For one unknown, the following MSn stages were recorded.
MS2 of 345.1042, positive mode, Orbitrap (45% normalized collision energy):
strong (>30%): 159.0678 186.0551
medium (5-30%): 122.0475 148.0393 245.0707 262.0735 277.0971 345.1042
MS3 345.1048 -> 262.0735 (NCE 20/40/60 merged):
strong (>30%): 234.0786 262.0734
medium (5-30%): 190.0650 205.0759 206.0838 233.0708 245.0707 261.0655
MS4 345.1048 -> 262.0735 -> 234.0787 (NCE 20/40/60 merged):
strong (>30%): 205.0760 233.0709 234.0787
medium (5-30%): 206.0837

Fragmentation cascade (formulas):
C18H15F2N2O3+ -(C2H5F2O)-> C16H10N2O2+ -(CO)-> C15H10N2O+
Q: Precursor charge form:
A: [M+H]+
Q: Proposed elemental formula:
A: C18H14F2N2O3
Q: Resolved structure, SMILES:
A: c1cc(C(=O)Nc2cccc(OC(F)F)c2)c2cc(OC)ccc2n1
